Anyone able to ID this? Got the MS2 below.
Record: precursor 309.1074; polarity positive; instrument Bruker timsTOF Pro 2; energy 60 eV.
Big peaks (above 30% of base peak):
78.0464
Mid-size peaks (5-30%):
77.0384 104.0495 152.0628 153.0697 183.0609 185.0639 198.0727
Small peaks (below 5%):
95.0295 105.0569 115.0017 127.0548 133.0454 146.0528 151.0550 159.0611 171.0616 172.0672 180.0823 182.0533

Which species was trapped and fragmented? [M+H]+
neutral_monoisotopic_mass: 308.0995
Precursor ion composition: C15H18FN2O2S+
Write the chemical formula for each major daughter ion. 104.0495 C7H6N+; 95.0295 C6H4F+; 78.0464 C6H6+; 77.0384 C6H5+
Which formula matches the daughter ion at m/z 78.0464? C6H6+
From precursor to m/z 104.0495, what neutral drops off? C8H12FNO2S
Diagnostic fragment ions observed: 77.0384 = phenyl
What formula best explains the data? C15H17FN2O2S
What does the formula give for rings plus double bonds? 8
Detected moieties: tertiary amine; aniline nitrogen; sulfonamide; benzene ring; aryl fluoride
Give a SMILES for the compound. CN(C)Cc1cccc(NS(=O)(=O)c2cccc(F)c2)c1
